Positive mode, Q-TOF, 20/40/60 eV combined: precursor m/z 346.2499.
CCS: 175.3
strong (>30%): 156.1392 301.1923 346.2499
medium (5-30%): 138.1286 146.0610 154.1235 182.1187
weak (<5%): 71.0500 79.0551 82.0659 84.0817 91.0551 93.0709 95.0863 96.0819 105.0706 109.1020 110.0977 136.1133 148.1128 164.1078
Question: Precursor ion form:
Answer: [M+H]+
Question: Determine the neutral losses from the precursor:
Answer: C2H7N (dimethylamine or ethylamine) to 301.1923
Question: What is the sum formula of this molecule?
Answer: C20H31N3O2
Question: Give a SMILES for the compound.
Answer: CN(C)Cc1ccc(CNC(=O)N2CCC(C3CCCO3)CC2)cc1
